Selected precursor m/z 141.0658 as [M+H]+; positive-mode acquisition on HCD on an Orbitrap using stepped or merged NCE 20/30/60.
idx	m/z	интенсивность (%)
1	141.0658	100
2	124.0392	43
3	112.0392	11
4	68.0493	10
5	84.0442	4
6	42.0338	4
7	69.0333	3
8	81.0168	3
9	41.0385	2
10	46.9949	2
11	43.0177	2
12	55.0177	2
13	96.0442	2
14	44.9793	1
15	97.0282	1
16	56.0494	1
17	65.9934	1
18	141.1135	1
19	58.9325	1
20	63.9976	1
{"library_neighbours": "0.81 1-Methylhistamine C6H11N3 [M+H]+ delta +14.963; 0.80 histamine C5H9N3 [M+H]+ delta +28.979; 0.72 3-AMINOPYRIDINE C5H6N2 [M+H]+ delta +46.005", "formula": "C6H8N2O2", "neutral_losses": "H3N (ammonia) to 124.0392", "class": "Organic nitrogen compounds > Organonitrogen compounds > Amines", "name": "gaboxadol", "smiles": "O=c1[nH]oc2c1CCNC2"}
